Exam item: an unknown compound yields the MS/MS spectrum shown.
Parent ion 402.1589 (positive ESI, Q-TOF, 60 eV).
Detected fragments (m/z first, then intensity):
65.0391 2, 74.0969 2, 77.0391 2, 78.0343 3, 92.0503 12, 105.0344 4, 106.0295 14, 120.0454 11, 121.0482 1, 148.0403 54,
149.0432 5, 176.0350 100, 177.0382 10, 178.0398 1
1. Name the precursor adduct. [M+H]+
2. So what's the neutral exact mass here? 401.1506
3. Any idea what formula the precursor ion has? C21H25ClN3O3+
4. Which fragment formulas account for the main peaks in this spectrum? 176.0350 C9H6NO3+; 148.0403 C8H6NO2+; 120.0454 C7H6NO+; 106.0295 C6H4NO+; 105.0344 C7H5O+; 92.0503 C6H6N+
5. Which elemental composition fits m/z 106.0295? C6H4NO+
6. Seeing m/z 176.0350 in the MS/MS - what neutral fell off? C12H19ClN2
7. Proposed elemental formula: C21H24ClN3O3
8. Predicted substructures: amide, lactam, tertiary amine, benzene ring, aryl chloride
9. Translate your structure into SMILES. CCN(CC)C(CNC(=O)c1ccc2c(c1)OCC(=O)N2)c1ccccc1Cl
